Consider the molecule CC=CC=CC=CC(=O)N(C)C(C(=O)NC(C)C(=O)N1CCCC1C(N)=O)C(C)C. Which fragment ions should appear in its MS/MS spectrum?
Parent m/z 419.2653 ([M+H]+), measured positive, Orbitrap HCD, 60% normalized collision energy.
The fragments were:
high (> 30 %) | 86.0961
mid (5–30 %) | 121.0646, 93.0697, 91.0540, 70.0649, 55.0541
low (≤ 5 %) | 103.0539, 95.0489, 71.0727
